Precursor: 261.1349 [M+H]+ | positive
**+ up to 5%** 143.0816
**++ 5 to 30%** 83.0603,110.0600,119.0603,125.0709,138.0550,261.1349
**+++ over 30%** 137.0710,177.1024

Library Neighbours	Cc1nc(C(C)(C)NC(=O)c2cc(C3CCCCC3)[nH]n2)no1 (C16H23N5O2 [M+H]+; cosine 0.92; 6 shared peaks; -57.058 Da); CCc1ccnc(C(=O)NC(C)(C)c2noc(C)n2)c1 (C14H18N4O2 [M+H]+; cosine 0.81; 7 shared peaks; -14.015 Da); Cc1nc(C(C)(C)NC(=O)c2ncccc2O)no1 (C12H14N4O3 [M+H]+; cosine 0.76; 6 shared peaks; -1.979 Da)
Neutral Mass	260.1273
Formula	C13H16N4O2
Smiles	Cc1cccc(C(=O)NC(C)(C)c2noc(C)n2)n1
Instrument	Orbitrap ID-X
Collision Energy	NCE 20%
